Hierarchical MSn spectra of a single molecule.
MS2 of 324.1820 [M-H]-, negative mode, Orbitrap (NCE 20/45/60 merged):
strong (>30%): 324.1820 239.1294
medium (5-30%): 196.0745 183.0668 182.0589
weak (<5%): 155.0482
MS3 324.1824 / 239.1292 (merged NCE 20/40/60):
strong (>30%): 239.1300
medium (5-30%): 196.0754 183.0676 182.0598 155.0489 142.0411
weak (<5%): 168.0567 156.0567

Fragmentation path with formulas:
C18H22N5O-, minus C4H7NO gives C14H15N4-
FORMULA: C18H23N5O
SMILES: O=C(NCCC)c1c(N)n(CC(C)C)c2nc3ccccc3nc12
